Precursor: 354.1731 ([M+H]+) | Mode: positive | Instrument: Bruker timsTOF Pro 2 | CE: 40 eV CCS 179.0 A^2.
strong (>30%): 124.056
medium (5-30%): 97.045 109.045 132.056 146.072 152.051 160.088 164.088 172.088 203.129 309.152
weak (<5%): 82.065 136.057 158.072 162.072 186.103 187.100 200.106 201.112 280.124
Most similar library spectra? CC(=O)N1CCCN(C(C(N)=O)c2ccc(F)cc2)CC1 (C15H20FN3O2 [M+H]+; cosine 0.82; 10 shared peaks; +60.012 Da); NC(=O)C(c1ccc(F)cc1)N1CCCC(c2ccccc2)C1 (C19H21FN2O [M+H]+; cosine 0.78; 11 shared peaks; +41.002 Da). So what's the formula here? C19H20FN5O. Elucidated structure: N#Cc1cccnc1N1CCCN(C(C(N)=O)c2ccc(F)cc2)CC1.
